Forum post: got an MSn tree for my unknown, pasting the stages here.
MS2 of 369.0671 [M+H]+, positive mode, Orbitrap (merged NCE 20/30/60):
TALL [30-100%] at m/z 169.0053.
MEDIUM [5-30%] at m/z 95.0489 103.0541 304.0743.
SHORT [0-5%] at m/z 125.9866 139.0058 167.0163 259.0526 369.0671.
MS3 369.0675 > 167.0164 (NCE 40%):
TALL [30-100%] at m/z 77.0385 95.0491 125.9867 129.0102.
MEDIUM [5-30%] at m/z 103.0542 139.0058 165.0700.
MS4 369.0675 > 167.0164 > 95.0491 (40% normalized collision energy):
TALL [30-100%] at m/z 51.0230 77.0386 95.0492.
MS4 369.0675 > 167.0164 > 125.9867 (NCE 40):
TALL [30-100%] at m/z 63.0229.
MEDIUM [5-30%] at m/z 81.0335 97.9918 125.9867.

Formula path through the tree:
C16H18ClN2O4S+ -(C8H11ClN2O2)-> C8H7O2S+
{"formula": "C16H17ClN2O4S", "smiles": "COc1ccc(Cl)cc1C(=O)NCCc1ccc(S(N)(=O)=O)cc1"}
